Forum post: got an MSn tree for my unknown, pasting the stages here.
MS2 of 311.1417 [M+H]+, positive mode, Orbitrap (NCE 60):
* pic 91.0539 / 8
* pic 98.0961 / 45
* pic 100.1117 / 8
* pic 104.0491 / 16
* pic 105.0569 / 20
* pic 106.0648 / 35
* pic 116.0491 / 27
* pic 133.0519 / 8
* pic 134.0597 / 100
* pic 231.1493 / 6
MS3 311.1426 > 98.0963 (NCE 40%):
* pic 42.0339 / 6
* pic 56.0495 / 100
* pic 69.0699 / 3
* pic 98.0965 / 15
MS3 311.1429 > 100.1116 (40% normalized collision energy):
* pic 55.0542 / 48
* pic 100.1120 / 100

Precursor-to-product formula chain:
C15H23N2O3S+ -(C9H11NO3S)-> C6H12N+
C15H23N2O3S+ -(C9H9NO3S)-> C6H14N+
FORMULA: C15H22N2O3S
SMILES: C1CC(C)CCN1C(=O)c1ccccc1N(C)S(C)(=O)=O
